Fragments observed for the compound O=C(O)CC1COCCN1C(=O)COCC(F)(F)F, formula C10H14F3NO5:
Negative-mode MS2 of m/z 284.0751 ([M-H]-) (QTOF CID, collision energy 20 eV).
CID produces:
Major [30-100%]: 284.076 [C10H13F3NO5-] 240.086 [C9H13F3NO3-] 220.080 200.073 [C9H11FNO3-] 172.078 144.066 [C6H10NO3-]. Moderate [5-30%]: 180.066 [C9H10NO3-] 152.072 [C8H10NO2-] 139.027 [C6H5NO3-] 114.036 111.032 [C5H5NO2-] 94.030 [C5H4NO-].
CCS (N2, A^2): 158.6
